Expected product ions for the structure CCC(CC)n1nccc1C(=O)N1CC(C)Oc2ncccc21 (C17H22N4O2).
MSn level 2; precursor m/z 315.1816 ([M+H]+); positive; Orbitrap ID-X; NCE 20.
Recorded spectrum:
#1 95.024, Intensität 0.161 (C4H3N2O+)
#2 111.055, Intensität 0.127
#3 113.035, Intensität 0.074
#4 135.055, Intensität 0.021 (C7H7N2O+)
#5 151.087, Intensität 0.033 (C8H11N2O+)
#6 165.102, Intensität 1.000 (C9H13N2O+)
#7 183.113, Intensität 0.022
#8 205.134, Intensität 0.112 (C12H17N2O+)
#9 245.104, Intensität 0.121 (C12H13N4O2+)
#10 315.182, Intensität 0.617 (C17H23N4O2+)
